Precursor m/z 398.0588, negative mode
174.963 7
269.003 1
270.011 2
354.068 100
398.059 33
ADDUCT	[M-H]-
CANDIDATE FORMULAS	C16H18ClN3O5S (+1.3 ppm), C15H18F4NO3PS (-5.1 ppm), C17H16F2NO6P (-5.6 ppm), C19H11F6NO2 (-8.3 ppm), C12H20ClFN5O3PS (-9.1 ppm); 204 CHNOPSFCl formulas within 10 ppm
FORMULA	C16H18ClN3O5S
GROUPS	carboxylic acid, sulfonamide, benzene ring, pyrazole, aryl chloride
SMILES	Cc1c(NS(=O)(=O)c2ccc(C(=O)O)cc2Cl)cnn1C1CCOCC1
INSTRUMENT	Bruker timsTOF Pro 2
COLLISION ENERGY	20 eV
CCS	183.5
